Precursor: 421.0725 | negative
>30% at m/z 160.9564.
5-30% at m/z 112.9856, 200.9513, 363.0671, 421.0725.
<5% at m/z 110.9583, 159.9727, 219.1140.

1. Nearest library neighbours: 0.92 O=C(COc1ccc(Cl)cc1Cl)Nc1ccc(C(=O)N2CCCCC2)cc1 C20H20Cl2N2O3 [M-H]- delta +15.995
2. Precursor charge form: [M-H]-
3. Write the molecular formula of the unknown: C20H20Cl2N2O4
4. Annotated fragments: 363.0671 C18H17Cl2N2O2-; 200.9513 C8H3Cl2O2-; 160.9564 C6H3Cl2O-
5. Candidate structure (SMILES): CN1C(=O)C(C)(C)COc2cc(NC(=O)COc3ccc(Cl)cc3Cl)ccc21
6. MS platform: Orbitrap ID-X
7. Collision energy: NCE 20
